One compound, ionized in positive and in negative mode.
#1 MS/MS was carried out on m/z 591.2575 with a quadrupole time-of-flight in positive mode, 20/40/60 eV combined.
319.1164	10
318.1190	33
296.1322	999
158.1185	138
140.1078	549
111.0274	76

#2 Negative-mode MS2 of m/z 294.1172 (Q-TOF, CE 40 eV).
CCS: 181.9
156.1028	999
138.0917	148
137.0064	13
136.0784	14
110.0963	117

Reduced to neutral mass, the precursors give 295.1251 from 591.2575 as [2M+H]+; 295.1245 from 294.1172 as [M-H]-.
FORMULA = C15H21NO3S
FRAGMENTS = from the [M-H]- precursor, 156.1028 C8H14NO2-; 138.0917 C8H12NO-; 110.0963 C7H12N-
SMILES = Cc1ccc(CC(=O)N2CCCCC2CCC(=O)O)s1
